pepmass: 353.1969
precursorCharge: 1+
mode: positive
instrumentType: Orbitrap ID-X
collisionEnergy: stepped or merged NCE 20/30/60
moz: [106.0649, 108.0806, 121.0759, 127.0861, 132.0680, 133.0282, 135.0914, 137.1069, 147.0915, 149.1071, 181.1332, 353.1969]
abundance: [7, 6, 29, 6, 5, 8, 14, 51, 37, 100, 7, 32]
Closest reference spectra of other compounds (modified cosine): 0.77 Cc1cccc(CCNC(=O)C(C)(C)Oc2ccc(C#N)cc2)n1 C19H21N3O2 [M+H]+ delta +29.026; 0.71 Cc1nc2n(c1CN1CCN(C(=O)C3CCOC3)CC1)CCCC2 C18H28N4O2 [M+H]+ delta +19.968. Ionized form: [M+H]+. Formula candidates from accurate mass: C10H22F2N10O2 (+0.3 ppm), C20H24N4O2 (-0.9 ppm), C11H26FN8O2P (-1.2 ppm); 20 CHNOPSFCl formulas within 5 ppm. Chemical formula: C20H24N4O2. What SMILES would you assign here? Cn1nc2c(c1CNC(=O)c1cccc(C(=O)NC3CC3)c1)CCCC2.
